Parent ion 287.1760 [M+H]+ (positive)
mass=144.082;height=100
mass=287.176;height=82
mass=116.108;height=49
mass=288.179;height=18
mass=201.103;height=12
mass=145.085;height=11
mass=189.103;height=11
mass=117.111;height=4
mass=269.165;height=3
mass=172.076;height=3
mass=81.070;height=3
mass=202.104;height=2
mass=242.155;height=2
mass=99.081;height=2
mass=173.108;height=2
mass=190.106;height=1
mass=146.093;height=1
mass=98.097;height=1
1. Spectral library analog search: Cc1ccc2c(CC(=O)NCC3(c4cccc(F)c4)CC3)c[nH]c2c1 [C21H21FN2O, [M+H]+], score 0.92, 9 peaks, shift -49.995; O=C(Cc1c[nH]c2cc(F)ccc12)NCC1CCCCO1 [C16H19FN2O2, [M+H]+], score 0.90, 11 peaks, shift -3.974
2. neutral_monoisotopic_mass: 286.1681
3. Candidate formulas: C9H24ClFN6O (+1.1 ppm), C12H25F3N2S (-1.2 ppm), C17H22N2O2 (+2.1 ppm), C7H20F2N8O2 (+3.5 ppm), C14H26ClF3 (+4.2 ppm); 16 CHNOPSFCl formulas within 10 ppm
4. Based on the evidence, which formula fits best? C17H22N2O2
5. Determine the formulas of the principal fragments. 201.103 C12H13N2O+; 144.082 C10H10N+; 116.108 C6H14NO+
6. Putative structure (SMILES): Cn1cc(CC(=O)NCCC2CCCO2)c2ccccc21
7. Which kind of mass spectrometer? Bruker timsTOF Pro 2
8. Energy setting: 20 eV
9. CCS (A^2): 169.8
